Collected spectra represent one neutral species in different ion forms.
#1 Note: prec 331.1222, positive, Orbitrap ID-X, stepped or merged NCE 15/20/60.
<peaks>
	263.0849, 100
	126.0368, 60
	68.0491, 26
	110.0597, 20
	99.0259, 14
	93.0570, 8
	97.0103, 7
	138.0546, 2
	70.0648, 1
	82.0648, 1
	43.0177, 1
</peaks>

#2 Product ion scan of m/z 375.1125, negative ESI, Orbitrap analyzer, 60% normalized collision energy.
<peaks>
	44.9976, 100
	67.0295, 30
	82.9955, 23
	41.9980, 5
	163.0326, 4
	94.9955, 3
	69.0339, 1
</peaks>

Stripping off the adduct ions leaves 330.1149 from 331.1222 as [M+H]+, 330.1143 from 375.1125 as [M+HCOO]-.
1. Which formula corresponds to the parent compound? C16H18N4O2S
2. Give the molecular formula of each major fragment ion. from the [M+H]+ precursor, 263.0849 C13H15N2O2S+, 126.0368 C6H8NS+, 110.0597 C6H8NO+, 99.0259 C5H7S+, 68.0491 C4H6N+
3. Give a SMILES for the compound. C(C(=O)NCC(c1cccs1)n1cccn1)c1c(C)noc1C
